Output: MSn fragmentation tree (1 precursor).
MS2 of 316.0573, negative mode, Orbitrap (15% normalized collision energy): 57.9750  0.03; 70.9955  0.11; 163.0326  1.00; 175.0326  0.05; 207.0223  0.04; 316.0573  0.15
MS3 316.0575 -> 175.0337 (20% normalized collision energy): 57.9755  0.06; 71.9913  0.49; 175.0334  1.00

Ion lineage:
C15H14N3OS2- -(C6H7NOS)-> C9H7N2S-
- Ion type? [M-H]-
- Based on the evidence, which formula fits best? C15H15N3OS2
- Assigned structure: Cc1nc(-n2cccc2)sc1C(=O)NCCc1ccsc1
